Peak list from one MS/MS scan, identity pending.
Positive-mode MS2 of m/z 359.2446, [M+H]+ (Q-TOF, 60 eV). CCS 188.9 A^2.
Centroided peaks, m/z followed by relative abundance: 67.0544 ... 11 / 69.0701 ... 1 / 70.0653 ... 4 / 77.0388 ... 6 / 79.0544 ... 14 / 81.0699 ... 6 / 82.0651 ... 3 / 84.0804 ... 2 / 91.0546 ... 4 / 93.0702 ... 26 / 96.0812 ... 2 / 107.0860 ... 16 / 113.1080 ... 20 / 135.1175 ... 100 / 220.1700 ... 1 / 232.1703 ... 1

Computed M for [M+H]+: 359.2446 - 1.0073 = 358.2373
25 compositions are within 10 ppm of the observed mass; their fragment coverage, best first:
C13H30N10S -0.7 ppm, 100%
C20H30N4O2 +1.2 ppm, 100%
C18H29F3N4 +8.1 ppm, 100%
C16H26N10 +8.7 ppm, 100%
C15H28F2N8 -8.9 ppm, 100%
Both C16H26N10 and C20H30N4O2 rationalize the MS/MS pattern to the same extent, and the correct formula is C20H30N4O2 (+1.2 ppm, RDBE 8).
Fragment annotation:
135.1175 C10H15+, loss of C10H16N4O2
113.1080 C6H13N2+, loss of C14H18N2O2
107.0860 C8H11+, loss of C12H20N4O2
93.0702 C7H9+, loss of C13H22N4O2
81.0699 C6H9+, loss of C14H22N4O2
79.0544 C6H7+, loss of C14H24N4O2
67.0544 C5H7+, loss of C15H24N4O2
Structural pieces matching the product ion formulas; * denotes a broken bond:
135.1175 *C1C2CC3CC(C2)CC1C3
113.1080 *CN1CCCN(*)CC1
Structure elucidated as Cc1nc(CN2CCCN(C(=O)C3C4CC5CC(C4)CC3C5)CC2)no1; its formula is C20H30N4O2.
